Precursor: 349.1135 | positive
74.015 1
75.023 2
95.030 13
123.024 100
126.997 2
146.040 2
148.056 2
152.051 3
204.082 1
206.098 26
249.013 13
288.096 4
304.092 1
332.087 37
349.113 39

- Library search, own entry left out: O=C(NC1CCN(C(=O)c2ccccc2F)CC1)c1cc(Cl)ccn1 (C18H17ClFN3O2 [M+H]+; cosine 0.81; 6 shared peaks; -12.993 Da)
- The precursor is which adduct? [M+H]+
- Monoisotopic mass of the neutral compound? 348.1056
- Neutral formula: C16H17FN4O2S
- What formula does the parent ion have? C16H18FN4O2S+
- Assign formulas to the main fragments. 332.087 C16H15FN3O2S+, 206.098 C12H13FNO+, 123.024 C7H4FO+
- Name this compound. 2-{[1-(2-fluorobenzoyl)piperidin-4-yl]amino}-1,3-thiazole-4-carboxamide
- Assigned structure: c1(C(N)=O)csc(NC2CCN(C(=O)c3ccccc3F)CC2)n1
- Instrument: Bruker timsTOF Pro 2
- Energy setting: stepped 20/40/60 eV
- CCS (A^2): 177.0
